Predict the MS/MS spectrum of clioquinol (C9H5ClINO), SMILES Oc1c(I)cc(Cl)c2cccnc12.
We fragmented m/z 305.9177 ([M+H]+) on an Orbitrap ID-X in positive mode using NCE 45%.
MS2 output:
151.018 68 C8H6ClN+
179.013 100 C9H6ClNO+
305.917 14 C9H6ClINO+
